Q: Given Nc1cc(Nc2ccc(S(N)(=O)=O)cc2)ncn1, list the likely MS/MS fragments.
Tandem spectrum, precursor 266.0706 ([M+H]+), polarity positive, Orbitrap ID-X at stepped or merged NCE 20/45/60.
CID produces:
m/z 45.0448 intensity 34
m/z 114.0338 intensity 11
m/z 141.0447 intensity 32
m/z 142.0526 intensity 3
m/z 157.0397 intensity 6
m/z 158.0714 intensity 3
m/z 159.0552 intensity 4
m/z 185.0824 intensity 7 ion C10H9N4+
m/z 186.0905 intensity 6 ion C10H10N4+
m/z 205.0072 intensity 6
m/z 222.0337 intensity 19
m/z 266.0708 intensity 100 ion C10H12N5O2S+
